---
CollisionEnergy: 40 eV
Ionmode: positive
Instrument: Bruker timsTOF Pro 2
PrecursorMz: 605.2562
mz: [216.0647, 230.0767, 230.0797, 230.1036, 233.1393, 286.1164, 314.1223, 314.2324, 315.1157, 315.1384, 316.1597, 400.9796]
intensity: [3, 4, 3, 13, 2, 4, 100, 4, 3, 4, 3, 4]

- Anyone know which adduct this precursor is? [2M+Na]+
- What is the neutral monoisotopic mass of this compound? 291.1331
- What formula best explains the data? C13H17N5O3
- Product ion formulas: 314.1223 C13H17N5NaO3+; 230.1036 C11H12N5O+
- Predicted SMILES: COc1ccc(CCNC(=O)Cn2cnnn2)cc1OC
